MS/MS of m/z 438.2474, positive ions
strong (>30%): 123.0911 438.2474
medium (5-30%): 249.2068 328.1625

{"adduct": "[M+H]+", "neutral_mass": "437.2402", "candidate_formulas": "C22H30F3N5O (-0.3 ppm), C24H34ClF2N3 (-1.8 ppm), C19H36F5NO2S (+3.3 ppm), C19H31N7O5 (+3.3 ppm); 35 CHNOPSFCl formulas within 5 ppm", "formula": "C22H30F3N5O", "fragments": "249.2068 C14H25N4+, 123.0911 C7H11N2+", "smiles": "CC(C(=O)Nc1ccccc1C(F)(F)F)N1CCCN(Cc2nccn2C(C)C)CC1", "instrument": "Orbitrap ID-X", "collision_energy": "NCE 20"}
